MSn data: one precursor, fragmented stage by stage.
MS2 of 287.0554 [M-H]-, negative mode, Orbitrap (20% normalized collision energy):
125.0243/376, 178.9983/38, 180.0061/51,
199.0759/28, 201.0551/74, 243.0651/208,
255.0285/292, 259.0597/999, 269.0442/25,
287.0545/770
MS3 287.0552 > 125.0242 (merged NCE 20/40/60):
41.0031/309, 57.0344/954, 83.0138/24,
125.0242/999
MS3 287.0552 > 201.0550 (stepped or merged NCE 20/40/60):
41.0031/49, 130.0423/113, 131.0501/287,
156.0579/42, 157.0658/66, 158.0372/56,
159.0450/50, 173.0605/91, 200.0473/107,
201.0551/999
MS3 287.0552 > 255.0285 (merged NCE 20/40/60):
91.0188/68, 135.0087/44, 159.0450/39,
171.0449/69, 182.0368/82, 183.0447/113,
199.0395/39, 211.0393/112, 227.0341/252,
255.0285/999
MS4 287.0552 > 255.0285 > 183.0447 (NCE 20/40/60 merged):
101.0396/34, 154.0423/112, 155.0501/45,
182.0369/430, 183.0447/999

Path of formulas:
C15H11O6- -(C9H6O3)-> C6H5O3-
C15H11O6- -(CH4O)-> C14H7O5-
1. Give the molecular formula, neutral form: C15H12O6
2. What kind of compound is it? Auronols
3. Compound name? Maesopsin
4. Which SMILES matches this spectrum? Oc1cc(O)cc2c1C(=O)C(O)(Cc1ccc(O)cc1)O2
5. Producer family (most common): Rhamnaceae
